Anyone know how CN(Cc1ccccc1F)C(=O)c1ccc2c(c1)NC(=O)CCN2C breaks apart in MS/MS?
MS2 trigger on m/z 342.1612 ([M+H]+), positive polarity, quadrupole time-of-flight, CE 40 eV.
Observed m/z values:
+++ 30-100%: 109.0454 [C7H6F+] / 190.0979 [C10H12N3O+] / 203.0819 [C11H11N2O2+] | ++ 5-30%: 133.0765 [C8H9N2+] / 175.0873 / 176.0939 [C10H12N2O+] | + 0-5%: 83.0293 / 121.0762 [C7H9N2+] / 147.0920 [C9H11N2+] / 216.1121 [C12H14N3O+] / 232.1078 [C12H14N3O2+] / 233.1148 [C12H15N3O2+]
CCS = 184.1
